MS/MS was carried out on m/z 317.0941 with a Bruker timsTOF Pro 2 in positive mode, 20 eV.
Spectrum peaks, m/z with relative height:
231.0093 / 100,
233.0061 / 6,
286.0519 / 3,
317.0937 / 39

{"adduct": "[M+H]+", "formula": "C13H18Cl2N4O", "fragments": "231.0093 C9H9Cl2N2O+", "smiles": "C1CN(CCN(C)C(=O)c2ncc(Cl)cc2Cl)CCN1", "name": "3,5-dichloro-N-methyl-N-[2-(piperazin-1-yl)ethyl]pyridine-2-carboxamide"}
